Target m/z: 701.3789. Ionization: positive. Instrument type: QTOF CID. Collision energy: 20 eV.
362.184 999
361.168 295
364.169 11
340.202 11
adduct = [2M+Na]+
formula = C20H25N3O2
fragments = 362.184 C20H25N3NaO2+
